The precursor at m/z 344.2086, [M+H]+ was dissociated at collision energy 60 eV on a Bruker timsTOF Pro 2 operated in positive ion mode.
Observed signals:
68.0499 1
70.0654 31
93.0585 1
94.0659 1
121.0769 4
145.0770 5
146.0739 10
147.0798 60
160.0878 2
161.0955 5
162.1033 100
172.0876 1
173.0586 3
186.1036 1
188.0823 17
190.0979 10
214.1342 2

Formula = C18H25N5O2
Rdbe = 9
Groups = amide, urea, benzene ring, pyrrolidine, imidazole
Smiles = Cc1nc2cc(NC(=O)C3CCCN3C(=O)NC(C)C)ccc2n1C
